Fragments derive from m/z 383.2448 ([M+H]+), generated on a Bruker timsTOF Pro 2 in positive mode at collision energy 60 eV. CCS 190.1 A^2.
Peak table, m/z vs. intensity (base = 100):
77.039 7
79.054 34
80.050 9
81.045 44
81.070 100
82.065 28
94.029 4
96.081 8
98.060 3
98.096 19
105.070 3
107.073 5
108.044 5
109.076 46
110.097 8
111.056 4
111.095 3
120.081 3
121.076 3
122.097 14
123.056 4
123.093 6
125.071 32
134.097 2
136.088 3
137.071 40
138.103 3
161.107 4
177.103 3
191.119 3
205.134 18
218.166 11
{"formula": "C22H30N4O2", "groups": "amide, secondary amine, nitrile, benzene ring, piperidine", "smiles": "Cc1ccc(NC(=O)C2(CNC(=O)C3(C#N)CCCNC3)CCCC2)cc1C"}
